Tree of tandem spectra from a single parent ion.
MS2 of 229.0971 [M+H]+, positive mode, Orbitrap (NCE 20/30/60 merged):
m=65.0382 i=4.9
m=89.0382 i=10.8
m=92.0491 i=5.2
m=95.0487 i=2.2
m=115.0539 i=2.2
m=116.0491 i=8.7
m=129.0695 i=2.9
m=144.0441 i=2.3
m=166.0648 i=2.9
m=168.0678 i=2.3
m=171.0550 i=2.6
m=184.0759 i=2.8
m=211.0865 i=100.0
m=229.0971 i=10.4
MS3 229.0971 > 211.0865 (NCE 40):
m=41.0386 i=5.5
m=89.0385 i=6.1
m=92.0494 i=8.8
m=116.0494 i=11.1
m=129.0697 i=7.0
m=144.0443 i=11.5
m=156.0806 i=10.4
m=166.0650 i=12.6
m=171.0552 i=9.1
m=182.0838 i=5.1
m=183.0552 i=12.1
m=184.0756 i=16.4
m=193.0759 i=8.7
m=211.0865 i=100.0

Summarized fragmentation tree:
C13H13N2O2+ -(H2O)-> C13H11N2O+
{"formula": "C13H12N2O2", "smiles": "O=C(O)c1ccccc1-n1ccc(C2CC2)n1"}
